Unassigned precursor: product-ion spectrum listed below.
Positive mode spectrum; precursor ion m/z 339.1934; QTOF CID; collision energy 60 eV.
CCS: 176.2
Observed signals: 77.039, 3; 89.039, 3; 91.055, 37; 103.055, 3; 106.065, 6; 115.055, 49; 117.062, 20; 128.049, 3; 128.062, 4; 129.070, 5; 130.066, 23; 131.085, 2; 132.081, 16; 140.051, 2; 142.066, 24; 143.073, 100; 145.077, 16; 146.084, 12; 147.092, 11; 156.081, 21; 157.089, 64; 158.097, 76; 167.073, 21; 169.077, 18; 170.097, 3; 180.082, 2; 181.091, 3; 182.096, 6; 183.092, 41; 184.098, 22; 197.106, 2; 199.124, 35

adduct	[M+H]+
neutral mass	338.1855
precursor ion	C18H23N6O+
fragments	199.124 C13H15N2+, 183.092 C12H11N2+, 91.055 C7H7+
diagnostic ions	77.039 = phenyl
formula	C18H22N6O
rdbe	11
groups	amide, benzene ring, pyrazole
smiles	Cc1ccccc1-n1nc(C)c(CN(C)C(=O)Cn2cncn2)c1C
